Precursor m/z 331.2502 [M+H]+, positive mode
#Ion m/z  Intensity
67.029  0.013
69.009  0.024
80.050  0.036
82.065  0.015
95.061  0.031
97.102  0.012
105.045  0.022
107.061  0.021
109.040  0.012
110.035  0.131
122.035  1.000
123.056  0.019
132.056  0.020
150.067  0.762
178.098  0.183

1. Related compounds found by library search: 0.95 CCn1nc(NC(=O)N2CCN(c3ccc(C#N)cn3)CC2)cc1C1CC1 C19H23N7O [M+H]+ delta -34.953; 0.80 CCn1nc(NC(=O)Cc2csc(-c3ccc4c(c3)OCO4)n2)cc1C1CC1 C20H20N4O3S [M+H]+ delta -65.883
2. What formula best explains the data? C19H30N4O
3. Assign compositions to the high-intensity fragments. 178.098 C9H12N3O+; 150.067 C7H8N3O+; 95.061 C5H7N2+; 80.050 C5H6N+
4. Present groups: urea, pyrazole
5. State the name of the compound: 1-(cyclohexylmethyl)-1-cyclopropyl-3-(5-cyclopropyl-1-ethyl-1H-pyrazol-3-yl)urea
6. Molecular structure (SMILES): C1CCCC(CN(C(=O)Nc2cc(C3CC3)n(CC)n2)C2CC2)C1
7. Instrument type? Bruker timsTOF Pro 2
8. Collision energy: 60 eV
9. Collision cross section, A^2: 191.7
